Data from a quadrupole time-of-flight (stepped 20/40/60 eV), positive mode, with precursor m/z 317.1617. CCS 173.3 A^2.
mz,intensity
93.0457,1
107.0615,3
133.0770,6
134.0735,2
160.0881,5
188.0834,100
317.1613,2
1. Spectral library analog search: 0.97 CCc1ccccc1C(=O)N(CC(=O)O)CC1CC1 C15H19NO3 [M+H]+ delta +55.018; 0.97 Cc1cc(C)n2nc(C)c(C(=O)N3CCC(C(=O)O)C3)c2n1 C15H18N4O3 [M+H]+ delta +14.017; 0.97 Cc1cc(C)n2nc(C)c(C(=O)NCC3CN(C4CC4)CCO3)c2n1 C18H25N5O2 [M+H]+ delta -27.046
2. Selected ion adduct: [M+H]+
3. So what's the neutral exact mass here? 316.1535
4. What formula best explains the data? C16H20N4O3
5. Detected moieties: carboxylic acid, amide, pyrrolidine, pyrazole, pyrimidine
6. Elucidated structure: Cc1cc(C)n2nc(C)c(C(=O)N3CCC(C)(C(=O)O)C3)c2n1
